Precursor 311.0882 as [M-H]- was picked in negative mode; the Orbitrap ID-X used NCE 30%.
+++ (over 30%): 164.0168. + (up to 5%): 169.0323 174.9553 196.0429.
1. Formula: C14H20N2O2S2
2. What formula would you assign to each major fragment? 196.0429 C9H10NO2S-; 169.0323 C8H9O2S-; 164.0168 C8H6NOS-
3. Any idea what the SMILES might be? CCCCNC(=S)Nc1sc2c(c1C(=O)OC)CCC2
